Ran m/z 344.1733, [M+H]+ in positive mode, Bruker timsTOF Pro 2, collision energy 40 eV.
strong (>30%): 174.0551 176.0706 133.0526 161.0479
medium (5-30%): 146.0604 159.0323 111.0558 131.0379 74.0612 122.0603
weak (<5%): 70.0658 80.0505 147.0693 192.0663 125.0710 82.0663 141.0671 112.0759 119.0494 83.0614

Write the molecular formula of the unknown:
C17H21N5O3
Write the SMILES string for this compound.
COc1ccc(-n2cc(C(=O)N3CCC4(CNCCO4)C3)nn2)cc1
